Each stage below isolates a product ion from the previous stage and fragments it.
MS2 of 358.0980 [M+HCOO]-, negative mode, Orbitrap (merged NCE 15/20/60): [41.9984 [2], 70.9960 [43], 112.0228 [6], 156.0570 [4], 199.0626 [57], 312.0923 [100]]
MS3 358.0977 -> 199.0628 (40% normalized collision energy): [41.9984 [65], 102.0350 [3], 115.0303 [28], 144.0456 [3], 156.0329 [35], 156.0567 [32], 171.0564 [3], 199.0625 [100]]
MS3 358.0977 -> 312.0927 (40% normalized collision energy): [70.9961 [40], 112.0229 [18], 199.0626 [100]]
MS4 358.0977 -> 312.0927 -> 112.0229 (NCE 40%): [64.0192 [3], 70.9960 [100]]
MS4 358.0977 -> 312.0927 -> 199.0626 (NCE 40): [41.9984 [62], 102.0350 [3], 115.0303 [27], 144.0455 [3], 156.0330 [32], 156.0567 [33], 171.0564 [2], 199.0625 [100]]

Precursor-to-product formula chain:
C16H16N5O3S- -(C6H9NO2S)-> C10H7N4O-
C16H16N5O3S- -(CH2O2)-> C15H14N5OS- -(C10H8N4O)-> C5H6NS-
C16H16N5O3S- -(CH2O2)-> C15H14N5OS- -(C5H7NS)-> C10H7N4O-
Predicted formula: C15H15N5OS. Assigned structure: Cc1nc(-c2cccc(NC(=O)c3sc(C)nc3C)c2)n[nH]1.
